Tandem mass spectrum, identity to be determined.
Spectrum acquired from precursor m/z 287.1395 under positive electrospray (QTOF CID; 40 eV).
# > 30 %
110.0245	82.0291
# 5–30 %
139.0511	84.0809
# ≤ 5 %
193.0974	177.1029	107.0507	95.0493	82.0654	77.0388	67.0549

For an [M+H]+ ion, the uncharged species has mass 287.1395 - 1.0073 = 286.1322 Da.
Candidate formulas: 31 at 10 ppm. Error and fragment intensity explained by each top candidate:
C9H18N8OS -0.7 ppm, 100%
C16H18N2O3 +1.7 ppm, 100%
C13H19FN2O4 -2.3 ppm, 100%
C11H19ClN6O +4.7 ppm, 100%
Equal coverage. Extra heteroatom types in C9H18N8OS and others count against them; C16H18N2O3 stands (+1.7 ppm, RDBE 9).
Main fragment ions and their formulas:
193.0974 C10H13N2O2+, loss of C6H6O
139.0511 C6H7N2O2+, loss of C10H12O
110.0245 C5H4NO2+, loss of C11H15NO
84.0809 C5H10N+, loss of C11H9NO3; tetrahydropyridinium (piperidine type)
82.0291 C4H4NO+, loss of C12H15NO2
Answer: C16H18N2O3, Cc1cc(C(=O)N2CCC(Oc3ccccc3)CC2)on1
